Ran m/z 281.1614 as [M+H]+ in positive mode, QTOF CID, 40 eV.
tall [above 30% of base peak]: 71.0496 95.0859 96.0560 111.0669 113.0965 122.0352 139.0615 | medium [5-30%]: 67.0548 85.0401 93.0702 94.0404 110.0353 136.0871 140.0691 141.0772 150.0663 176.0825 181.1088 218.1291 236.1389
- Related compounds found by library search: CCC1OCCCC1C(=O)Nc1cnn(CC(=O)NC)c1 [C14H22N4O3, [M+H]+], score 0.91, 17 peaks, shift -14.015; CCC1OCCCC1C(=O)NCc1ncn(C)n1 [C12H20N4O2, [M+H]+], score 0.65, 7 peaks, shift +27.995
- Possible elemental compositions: C13H20N4O3 (+2.1 ppm), C11H25N2O4P (-3.8 ppm), C12H24O7 (+6.9 ppm); 12 CHNOPSFCl formulas within 10 ppm
- What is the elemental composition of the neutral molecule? C13H20N4O3
- Note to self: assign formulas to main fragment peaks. 141.0772 C5H9N4O+; 139.0615 C5H7N4O+; 122.0352 C5H4N3O+; 113.0965 C7H13O+; 111.0669 C4H7N4+; 96.0560 C4H6N3+; 95.0859 C7H11+; 71.0496 C4H7O+
- Can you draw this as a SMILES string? CCC1OCCCC1C(=O)Nc1cnn(CC(N)=O)c1
- Substance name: N-[1-(carbamoylmethyl)-1H-pyrazol-4-yl]-2-ethyloxane-3-carboxamide
